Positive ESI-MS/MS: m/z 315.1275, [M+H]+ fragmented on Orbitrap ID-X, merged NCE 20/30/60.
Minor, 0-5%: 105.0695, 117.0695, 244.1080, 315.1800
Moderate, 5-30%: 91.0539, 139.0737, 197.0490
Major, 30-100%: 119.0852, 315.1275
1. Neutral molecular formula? C16H18N4OS
2. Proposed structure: Cc1ccc(C)c(CSc2n[nH]c3nc(=O)c(C)c(C)n23)c1
